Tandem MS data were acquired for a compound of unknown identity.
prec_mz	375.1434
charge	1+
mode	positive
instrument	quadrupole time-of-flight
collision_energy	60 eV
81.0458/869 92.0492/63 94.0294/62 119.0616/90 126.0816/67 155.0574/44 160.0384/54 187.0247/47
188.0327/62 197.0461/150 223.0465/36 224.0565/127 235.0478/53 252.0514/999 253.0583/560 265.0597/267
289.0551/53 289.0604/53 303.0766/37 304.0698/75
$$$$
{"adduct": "[M+H]+", "formula": "C19H17F3N4O", "groups": "benzene ring; pyrazole; pyrimidine; trifluoromethyl", "smiles": "CC(C)n1nccc1C=C1CCn2c1nc1cc(C(F)(F)F)ccc1c2=O"}
